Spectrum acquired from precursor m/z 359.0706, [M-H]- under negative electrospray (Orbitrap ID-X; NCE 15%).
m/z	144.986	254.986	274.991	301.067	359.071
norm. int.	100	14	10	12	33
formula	C17H14ClFN4O2
precursor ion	C17H13ClFN4O2-
smiles	O=C(COc1ccc(F)cc1Cl)NCc1ccc(-n2ccnc2)nc1
